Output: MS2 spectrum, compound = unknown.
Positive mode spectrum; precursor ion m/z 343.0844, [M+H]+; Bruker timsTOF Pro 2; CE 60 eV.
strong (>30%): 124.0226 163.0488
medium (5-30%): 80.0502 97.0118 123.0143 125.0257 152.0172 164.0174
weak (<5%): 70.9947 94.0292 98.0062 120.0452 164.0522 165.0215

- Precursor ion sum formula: C14H14F3N4OS+
- Annotated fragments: 164.0174 C8H6NOS+; 163.0488 C6H6F3N2+; 152.0172 C7H6NOS+
- m/z 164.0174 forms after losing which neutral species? C6H8F3N3
- Which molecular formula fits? C14H13F3N4OS
- Name: {[2-(furan-2-yl)-1,3-thiazol-5-yl]methyl}({[1-methyl-3-(trifluoromethyl)-1H-pyrazol-4-yl]methyl})amine
- Enter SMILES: Cn1cc(CNCc2cnc(-c3ccco3)s2)c(C(F)(F)F)n1
